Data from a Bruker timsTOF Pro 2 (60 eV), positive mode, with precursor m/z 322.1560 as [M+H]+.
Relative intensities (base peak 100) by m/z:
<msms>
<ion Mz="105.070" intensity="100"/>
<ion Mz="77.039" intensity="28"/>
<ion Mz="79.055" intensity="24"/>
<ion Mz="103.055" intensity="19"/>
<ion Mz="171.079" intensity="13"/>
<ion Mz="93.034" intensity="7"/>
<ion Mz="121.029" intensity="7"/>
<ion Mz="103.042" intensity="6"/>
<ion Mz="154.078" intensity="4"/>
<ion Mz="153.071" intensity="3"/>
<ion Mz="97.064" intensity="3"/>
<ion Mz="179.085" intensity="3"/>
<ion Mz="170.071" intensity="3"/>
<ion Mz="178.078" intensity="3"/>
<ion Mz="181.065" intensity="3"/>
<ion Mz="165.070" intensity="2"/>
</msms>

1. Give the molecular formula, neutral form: C19H19N3O2
2. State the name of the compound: N-(3-methyl-1H-pyrazol-5-yl)-3-[(3-methylphenyl)methoxy]benzamide
3. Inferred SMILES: Cc1cccc(COc2cccc(C(=O)Nc3cc(C)n[nH]3)c2)c1
